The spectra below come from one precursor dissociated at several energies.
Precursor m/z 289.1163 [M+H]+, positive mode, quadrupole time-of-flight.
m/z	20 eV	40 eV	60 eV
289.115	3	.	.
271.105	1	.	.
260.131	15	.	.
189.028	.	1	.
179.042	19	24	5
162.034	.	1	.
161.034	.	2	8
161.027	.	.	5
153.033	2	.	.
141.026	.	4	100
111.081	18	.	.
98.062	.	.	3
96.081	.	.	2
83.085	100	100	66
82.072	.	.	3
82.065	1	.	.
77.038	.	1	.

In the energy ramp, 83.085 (C6H11+) starts as the base peak and 141.026 (C6H3F2N2+) ends as it.
{"formula": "C13H15F3N2O2", "smiles": "O=C(Nc1cc(C(F)(F)F)c[nH]c1=O)C1CCCCC1"}
